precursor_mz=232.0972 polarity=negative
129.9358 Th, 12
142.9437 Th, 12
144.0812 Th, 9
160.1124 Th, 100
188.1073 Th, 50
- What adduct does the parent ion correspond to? [M-H]-
- Give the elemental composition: C13H15NO3
- What's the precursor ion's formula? C13H14NO3-
- Determine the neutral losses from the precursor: CO2 (carbon dioxide) to 188.1073
- Can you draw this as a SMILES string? Cc1ccc(N2CCC(C(=O)O)C2=O)cc1C
- MS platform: Orbitrap ID-X
- CE: NCE 30%
